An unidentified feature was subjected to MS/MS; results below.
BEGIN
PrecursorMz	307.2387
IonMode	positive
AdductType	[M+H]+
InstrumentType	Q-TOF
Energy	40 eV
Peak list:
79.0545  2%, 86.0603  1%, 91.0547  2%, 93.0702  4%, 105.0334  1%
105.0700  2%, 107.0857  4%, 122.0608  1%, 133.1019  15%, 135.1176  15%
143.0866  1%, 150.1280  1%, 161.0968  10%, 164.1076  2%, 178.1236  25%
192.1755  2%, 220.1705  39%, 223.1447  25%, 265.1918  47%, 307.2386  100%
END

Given [M+H]+, one obtains M = 307.2387 - 1.0073 = 306.2314 Da.
9 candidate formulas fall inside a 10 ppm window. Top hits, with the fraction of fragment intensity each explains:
C11H30N8S 0.0 ppm, 36%
C18H30N2O2 +2.3 ppm, 99%
C13H31ClN6 +5.1 ppm, 75%
C11H27FN8O +7.3 ppm, 57%
Record: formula C18H30N2O2; mass accuracy +2.3 ppm; RDBE 5; chosen by fragment support.
Identify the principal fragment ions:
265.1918 C15H25N2O2+, loss of propene (C3H6)
223.1447 C12H19N2O2+, loss of C6H12
220.1705 C14H22NO+, loss of C4H9NO
178.1236 C11H16NO+, loss of C7H15NO
161.0968 C11H13O+, loss of C7H18N2O
135.1176 C10H15+, loss of C8H16N2O2
133.1019 C10H13+, loss of C8H18N2O2
Spectrum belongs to N1,N3-dipropyladamantane-1,3-dicarboxamide (C18H30N2O2); structure given as CCCNC(=O)C12CC3CC(C1)CC(C(=O)NCCC)(C3)C2.
Stereochemistry: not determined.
